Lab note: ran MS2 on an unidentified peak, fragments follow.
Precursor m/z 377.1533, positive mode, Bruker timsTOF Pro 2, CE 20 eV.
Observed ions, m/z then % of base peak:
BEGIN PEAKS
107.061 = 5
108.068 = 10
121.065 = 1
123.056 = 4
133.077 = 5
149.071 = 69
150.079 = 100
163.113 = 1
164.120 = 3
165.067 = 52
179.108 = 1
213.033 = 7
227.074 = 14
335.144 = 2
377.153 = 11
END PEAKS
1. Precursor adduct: [M+H]+
2. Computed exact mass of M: 376.1457
3. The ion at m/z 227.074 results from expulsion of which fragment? C8H10N2O
4. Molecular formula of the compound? C19H24N2O4S
5. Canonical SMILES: COc1cc(C)c(C(C)C)cc1S(=O)(=O)Nc1ccc(NC(C)=O)cc1
